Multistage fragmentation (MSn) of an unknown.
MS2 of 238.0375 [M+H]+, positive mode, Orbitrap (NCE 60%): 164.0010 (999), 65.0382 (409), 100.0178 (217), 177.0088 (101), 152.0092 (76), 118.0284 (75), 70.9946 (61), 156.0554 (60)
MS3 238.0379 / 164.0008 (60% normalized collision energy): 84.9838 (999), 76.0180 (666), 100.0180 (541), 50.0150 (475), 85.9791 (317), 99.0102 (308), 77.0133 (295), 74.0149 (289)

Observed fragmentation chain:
C10H9ClN3O2+, minus C3H6O2 gives C7H3ClN3+
formula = C10H8ClN3O2
smiles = O=C(O)c1cc(C2CC2)nc2c(Cl)cnn12
